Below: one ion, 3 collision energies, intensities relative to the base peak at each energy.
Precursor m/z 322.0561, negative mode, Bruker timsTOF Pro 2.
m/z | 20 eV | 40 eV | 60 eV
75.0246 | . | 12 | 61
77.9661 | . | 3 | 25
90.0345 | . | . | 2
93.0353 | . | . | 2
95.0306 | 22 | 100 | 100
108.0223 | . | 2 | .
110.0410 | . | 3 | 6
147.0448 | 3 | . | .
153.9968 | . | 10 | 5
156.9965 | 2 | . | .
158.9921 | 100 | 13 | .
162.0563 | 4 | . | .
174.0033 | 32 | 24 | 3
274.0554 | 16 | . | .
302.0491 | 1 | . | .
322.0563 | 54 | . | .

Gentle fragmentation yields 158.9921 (C6H4FO2S-) as the main ion, while stronger fragmentation makes 95.0306 (C6H4F-) the main ion.
1. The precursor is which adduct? [M-H]-
2. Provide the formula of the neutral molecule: C15H14FNO4S
3. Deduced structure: c1ccc(S(=O)(=O)NC(Cc2ccccc2)C(=O)O)c(F)c1
